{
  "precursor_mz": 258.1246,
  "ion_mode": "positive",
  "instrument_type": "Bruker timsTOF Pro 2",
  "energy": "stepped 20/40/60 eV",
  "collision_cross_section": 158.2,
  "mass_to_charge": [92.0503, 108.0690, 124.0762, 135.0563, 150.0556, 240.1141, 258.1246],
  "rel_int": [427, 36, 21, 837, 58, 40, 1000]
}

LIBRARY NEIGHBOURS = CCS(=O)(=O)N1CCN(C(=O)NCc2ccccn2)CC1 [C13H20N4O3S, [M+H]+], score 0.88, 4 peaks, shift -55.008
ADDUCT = [M+H]+
FORMULA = C14H15N3O2
FRAGMENTS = 240.1141 C14H14N3O+, 150.0556 C8H8NO2+, 135.0563 C7H7N2O+, 108.0690 C6H8N2+, 92.0503 C6H6N+
NEUTRAL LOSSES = H2O (water) to 240.1141
RDBE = 9
SMILES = Cc1cccc(NC(=O)c2noc3c2CCCC3)n1
